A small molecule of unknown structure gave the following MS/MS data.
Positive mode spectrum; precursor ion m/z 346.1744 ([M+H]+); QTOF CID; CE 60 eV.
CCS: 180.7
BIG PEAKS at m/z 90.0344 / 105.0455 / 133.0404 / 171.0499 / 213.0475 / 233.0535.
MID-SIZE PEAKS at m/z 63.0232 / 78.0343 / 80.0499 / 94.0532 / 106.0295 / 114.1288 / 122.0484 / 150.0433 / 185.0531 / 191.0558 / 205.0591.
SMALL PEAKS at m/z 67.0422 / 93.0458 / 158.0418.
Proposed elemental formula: C16H22F3N3O2. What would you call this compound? N-{[2-(2,2,2-trifluoroethoxy)pyridin-4-yl]methyl}azocane-1-carboxamide. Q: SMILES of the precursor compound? O=C(NCc1ccnc(OCC(F)(F)F)c1)N1CCCCCCC1.
